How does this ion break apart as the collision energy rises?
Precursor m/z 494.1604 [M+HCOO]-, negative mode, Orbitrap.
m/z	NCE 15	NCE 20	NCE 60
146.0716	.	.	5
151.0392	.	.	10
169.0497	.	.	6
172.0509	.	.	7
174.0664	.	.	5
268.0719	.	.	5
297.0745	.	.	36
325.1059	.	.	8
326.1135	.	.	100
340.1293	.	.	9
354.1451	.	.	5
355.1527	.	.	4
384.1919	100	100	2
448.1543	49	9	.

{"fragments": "448.1543 C21H26N3O6S-, 384.1919 C21H26N3O4-", "formula": "C21H27N3O6S", "smiles": "CCOc1cc(C(=O)Nc2ccc3c(c2)N(C)S(=O)(=O)N3C)cc(OCC)c1OCC"}
